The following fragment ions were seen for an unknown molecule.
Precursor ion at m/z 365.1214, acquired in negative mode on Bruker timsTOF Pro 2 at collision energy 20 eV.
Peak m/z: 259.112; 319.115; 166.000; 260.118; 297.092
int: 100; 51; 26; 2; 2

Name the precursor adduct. [M+HCOO]-
Neutral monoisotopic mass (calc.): 320.1228
Molecular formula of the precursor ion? C14H25N2O5S2-
Main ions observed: 319.115 C13H23N2O3S2-; 259.112 C11H19N2O3S-; 166.000 C4H8NO2S2-
Composition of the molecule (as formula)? C13H24N2O3S2
Give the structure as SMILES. O=C(NCCS(=O)(=O)N1CCSCC1)C1CCCCC1
